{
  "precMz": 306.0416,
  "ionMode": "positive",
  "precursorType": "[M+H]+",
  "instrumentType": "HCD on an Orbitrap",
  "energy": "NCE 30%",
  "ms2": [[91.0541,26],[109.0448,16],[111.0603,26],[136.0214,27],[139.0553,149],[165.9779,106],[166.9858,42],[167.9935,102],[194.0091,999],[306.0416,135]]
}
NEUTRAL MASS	305.0344
FRAGMENTS	194.0091 C9H8NS2+; 167.9935 C7H6NS2+; 166.9858 C7H5NS2+; 165.9779 C7H4NS2+; 139.0553 C8H8FO+
FORMULA	C15H12FNOS2
GROUPS	thioether; benzene ring; thiazole; aryl fluoride
SMILES	Fc1ccccc1OCCSc1nc2ccccc2s1
